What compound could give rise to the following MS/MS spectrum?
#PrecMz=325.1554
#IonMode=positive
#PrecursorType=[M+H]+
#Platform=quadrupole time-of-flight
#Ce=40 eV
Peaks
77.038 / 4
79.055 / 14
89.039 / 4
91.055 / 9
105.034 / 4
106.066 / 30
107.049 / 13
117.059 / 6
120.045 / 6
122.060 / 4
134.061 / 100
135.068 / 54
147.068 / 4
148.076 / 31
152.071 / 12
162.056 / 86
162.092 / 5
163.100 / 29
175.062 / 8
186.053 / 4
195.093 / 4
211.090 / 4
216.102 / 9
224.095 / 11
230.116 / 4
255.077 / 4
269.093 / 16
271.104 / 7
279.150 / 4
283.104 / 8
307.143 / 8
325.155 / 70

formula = C19H20N2O3
smiles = CC1(C)Cc2cc(NC(=O)c3cc(C4CC4)[nH]c(=O)c3)ccc2O1
name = 6-cyclopropyl-N-(2,2-dimethyl-2,3-dihydro-1-benzofuran-5-yl)-2-oxo-1,2-dihydropyridine-4-carboxamide
